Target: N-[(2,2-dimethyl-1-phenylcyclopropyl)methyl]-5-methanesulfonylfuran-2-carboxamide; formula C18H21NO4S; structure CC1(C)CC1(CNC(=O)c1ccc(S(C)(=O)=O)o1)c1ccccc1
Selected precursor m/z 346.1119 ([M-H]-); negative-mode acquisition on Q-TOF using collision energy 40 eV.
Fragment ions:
strong (>30%): 80.9979 78.9862 [CH3O2S-]
medium (5-30%): 145.0008 144.9961 [C5H5O3S-] 129.9732 [C4H2O3S-] 102.9867 [C3H3O2S-] 98.0030 98.0010 63.9630 [O2S-]
Ion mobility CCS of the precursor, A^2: 187.0
